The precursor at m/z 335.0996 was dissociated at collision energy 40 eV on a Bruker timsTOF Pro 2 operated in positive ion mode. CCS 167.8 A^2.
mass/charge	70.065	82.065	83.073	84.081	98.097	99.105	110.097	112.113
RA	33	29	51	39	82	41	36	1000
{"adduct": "[M+H]+", "neutral_mass": "334.0918", "candidate_formulas": "C14H20ClFN2O2S (+1.6 ppm), C20H15FN2S (-5.0 ppm), C12H24Cl2O6 (-8.0 ppm), C10H16FN6O4P (-9.4 ppm); 89 CHNOPSFCl formulas within 10 ppm", "formula": "C14H20ClFN2O2S", "fragments": "112.113 C7H14N+; 98.097 C6H12N+; 83.073 C5H9N+", "groups": "tertiary amine, sulfonamide, benzene ring, piperidine, aryl fluoride, aryl chloride", "smiles": "CN1CCC(CN(C)S(=O)(=O)c2ccc(F)cc2Cl)CC1"}
